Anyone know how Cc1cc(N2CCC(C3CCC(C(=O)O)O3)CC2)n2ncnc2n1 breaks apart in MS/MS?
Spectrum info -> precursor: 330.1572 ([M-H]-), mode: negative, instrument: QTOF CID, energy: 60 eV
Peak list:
strong (>30%): 83.037 148.063 [C6H6N5-]
medium (5-30%): 93.035 [C6H5O-] 105.034 [C7H5O-] 123.081 [C8H11O-] 133.050 133.064 [C9H9O-]
weak (<5%): 72.995 [C2HO3-] 106.042 120.044 120.055 121.032
Ion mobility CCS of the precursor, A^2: 181.8
